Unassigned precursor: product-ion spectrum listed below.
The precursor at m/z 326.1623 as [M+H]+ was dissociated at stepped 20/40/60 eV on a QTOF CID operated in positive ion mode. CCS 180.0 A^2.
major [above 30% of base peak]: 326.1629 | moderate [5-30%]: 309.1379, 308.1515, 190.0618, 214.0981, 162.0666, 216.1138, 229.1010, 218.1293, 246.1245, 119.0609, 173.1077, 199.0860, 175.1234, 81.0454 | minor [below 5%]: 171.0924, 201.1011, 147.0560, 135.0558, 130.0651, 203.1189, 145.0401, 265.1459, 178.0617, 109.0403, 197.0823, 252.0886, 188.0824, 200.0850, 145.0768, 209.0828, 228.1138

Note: [M+H]+ assumed; M = 326.1623 - 1.0073 = 325.1550 Da.
Entry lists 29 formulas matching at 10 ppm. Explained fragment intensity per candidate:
C14H20FN5O3 0.0 ppm, 80%
C15H24N3O3P -1.6 ppm, 76%
C17H19N5O2 +3.5 ppm, 87%
C12H20ClN9 +6.2 ppm, 71%
C14H23N5O2S -6.8 ppm, 77%
Scoring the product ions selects C17H19N5O2 (mass error +3.5 ppm, RDBE 11).
Proposed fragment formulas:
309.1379 C17H17N4O2+, loss of ammonia (H3N)
308.1515 C17H18N5O+, loss of water (H2O)
246.1245 C13H16N3O2+, loss of C4H4N2
218.1293 C12H16N3O+, loss of C5H4N2O
216.1138 C12H14N3O+, loss of C5H6N2O
214.0981 C12H12N3O+, loss of C5H8N2O
190.0618 C9H8N3O2+, loss of C8H12N2
162.0666 C8H8N3O+, loss of C9H12N2O
119.0609 C7H7N2+, loss of C10H13N3O2
Parts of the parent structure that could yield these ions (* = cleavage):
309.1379 *C(=O)c1ccc(N2CCCCC2)c(NC(=O)c2ccncn2)c1
246.1245 *C(=O)Nc1cc(C(N)=O)ccc1N1CCCCC1
218.1293 *Nc1cc(C(N)=O)ccc1N1CCCCC1
216.1138 *Nc1cc(C(N)=O)ccc1N1CCCCC1
Hit: N-[5-carbamoyl-2-(piperidin-1-yl)phenyl]pyrimidine-4-carboxamide, C17H19N5O2, NC(=O)c1ccc(N2CCCCC2)c(NC(=O)c2ccncn2)c1
